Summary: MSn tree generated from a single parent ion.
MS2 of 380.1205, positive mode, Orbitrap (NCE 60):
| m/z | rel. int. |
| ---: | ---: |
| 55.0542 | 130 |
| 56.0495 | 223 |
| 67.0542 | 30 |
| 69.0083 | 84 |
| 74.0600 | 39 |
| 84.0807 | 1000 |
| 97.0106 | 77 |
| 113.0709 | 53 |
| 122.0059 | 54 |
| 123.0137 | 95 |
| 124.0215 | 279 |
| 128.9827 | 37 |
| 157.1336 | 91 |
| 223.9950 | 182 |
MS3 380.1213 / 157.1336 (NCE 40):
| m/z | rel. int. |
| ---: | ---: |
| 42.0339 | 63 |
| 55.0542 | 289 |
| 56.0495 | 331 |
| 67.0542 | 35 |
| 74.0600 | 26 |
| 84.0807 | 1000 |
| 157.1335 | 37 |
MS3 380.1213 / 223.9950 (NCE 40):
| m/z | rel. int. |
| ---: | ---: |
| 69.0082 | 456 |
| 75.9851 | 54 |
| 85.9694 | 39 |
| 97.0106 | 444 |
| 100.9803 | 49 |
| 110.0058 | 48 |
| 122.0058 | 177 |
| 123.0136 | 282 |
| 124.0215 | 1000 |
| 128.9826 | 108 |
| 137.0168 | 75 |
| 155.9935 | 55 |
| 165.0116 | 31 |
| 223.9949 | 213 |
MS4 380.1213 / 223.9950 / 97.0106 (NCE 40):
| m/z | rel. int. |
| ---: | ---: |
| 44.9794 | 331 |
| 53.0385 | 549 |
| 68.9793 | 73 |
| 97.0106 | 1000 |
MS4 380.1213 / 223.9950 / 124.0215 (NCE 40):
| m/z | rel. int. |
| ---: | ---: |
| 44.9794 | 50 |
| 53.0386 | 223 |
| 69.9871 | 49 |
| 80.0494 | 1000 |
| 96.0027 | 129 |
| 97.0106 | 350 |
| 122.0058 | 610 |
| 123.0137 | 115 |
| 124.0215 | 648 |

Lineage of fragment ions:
C16H22N5O2S2+, minus C8H5N3OS2 gives C8H17N2O+
C16H22N5O2S2+, minus C8H16N2O gives C8H6N3OS2+, minus C3HN3OS gives C5H5S+
ADDUCT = [M+H]+
FORMULA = C16H21N5O2S2
SMILES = CN(C(C)=O)C1CCN(C(=O)Nc2nc(-c3sccc3C)ns2)CC1
